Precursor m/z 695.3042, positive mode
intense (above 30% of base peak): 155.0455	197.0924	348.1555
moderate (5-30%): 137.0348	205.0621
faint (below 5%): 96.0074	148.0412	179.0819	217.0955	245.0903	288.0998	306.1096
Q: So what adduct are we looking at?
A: [2M+H]+
Q: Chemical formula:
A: C17H21N3O5
Q: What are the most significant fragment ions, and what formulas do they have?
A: 348.1555 C17H22N3O5+, 197.0924 C9H13N2O3+, 155.0455 C6H7N2O3+
Q: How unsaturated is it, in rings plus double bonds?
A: 9
Q: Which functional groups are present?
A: ester, amide, urea, benzene ring
Q: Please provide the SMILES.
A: CC1=C(C(=O)OC(C)C)C(c2ccc(OCC(N)=O)cc2)NC(=O)N1
Q: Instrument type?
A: Bruker timsTOF Pro 2
Q: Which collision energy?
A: 20/40/60 eV combined
Q: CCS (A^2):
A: 257.8
